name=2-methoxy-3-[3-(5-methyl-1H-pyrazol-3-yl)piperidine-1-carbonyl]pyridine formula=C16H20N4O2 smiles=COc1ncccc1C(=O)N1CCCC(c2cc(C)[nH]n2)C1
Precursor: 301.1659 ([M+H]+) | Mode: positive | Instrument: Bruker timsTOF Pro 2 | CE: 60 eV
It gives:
+++, above 30% of base peak: 78.034 [C5H4N+] / 136.040 [C7H6NO2+] | ++, 5-30%: 80.049 [C5H6N+] / 106.029 [C6H4NO+] / 108.045 [C6H6NO+] | +, below 5%: 93.021 / 94.029 [C5H4NO+] / 122.023 [C6H4NO2+]
